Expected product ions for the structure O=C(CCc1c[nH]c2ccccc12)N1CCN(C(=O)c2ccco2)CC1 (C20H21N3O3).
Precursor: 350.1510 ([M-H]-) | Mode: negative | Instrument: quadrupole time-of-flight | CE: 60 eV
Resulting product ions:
67.0186 100 C4H3O-
179.0815 51 C9H11N2O2-
136.0398 37 C7H6NO2-
84.0450 35 C4H6NO-
92.9976 25 C5HO2-
179.0875 14
111.0563 11 C5H7N2O-
93.0360 9 C6H5O-
110.0242 7 C5H4NO2-
108.0464 5 C6H6NO-
81.0351 4 C5H5O-
94.0306 4 C5H4NO-
121.0274 4
122.0591 4
110.0622 4 C6H8NO-
161.0724 3 C9H9N2O-
CCS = 179.2
